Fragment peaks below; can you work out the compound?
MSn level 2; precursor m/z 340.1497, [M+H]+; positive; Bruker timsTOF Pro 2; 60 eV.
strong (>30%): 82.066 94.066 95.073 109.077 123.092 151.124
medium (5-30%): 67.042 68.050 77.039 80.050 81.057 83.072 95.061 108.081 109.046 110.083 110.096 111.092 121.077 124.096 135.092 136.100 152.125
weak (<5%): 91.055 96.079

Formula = C16H22FN3O2S
Groups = sulfonamide, benzene ring, pyrazole, aryl fluoride
Smiles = Cc1ccc(F)cc1S(=O)(=O)NC(C)Cc1c(C)nn(C)c1C
